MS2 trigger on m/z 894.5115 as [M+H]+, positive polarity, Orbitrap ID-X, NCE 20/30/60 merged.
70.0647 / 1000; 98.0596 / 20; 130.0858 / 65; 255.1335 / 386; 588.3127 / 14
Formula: C50H67N7O8
Fragments: 255.1335 C12H19N2O4+; 130.0858 C6H12NO2+; 70.0647 C4H8N+
Diagnostic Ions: 70.0647 = pyrrolinium (proline/pyrrolidine immonium)
Class: Amino acids, peptides, and analogues
Smiles: COC(=O)NC(C(=O)N1CCCC1C(=O)Nc1ccc(C2CCC(c3ccc(NC(=O)C4CCCN4C(=O)C(NC(=O)OC)C(C)C)cc3)N2c2ccc(C(C)(C)C)cc2)cc1)C(C)C
Name: Ombitasvir
